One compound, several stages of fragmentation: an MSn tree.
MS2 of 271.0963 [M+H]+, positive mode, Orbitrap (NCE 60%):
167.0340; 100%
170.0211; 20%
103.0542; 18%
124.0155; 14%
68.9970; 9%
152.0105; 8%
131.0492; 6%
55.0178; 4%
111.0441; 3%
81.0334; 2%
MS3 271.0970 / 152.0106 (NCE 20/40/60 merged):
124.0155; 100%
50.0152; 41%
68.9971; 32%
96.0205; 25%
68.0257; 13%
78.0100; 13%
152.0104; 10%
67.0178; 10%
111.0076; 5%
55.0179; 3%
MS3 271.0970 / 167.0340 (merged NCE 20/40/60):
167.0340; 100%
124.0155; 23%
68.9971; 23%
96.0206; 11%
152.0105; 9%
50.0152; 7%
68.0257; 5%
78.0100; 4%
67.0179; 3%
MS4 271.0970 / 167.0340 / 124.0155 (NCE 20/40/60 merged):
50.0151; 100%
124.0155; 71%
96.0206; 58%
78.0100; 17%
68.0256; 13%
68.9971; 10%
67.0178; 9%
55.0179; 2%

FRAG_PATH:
C16H15O4+, minus C9H11 gives C7H4O4+
C16H15O4+, minus C8H8 gives C8H7O4+, minus C2H3O gives C6H4O3+
Identify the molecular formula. C16H14O4. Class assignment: O-methylated flavonoids. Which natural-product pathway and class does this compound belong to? Shikimates and Phenylpropanoids; Flavonoids; Flavanones. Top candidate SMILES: COc1cc(O)cc2c1C(=O)CC(c1ccccc1)O2. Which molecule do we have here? Alpinetin.
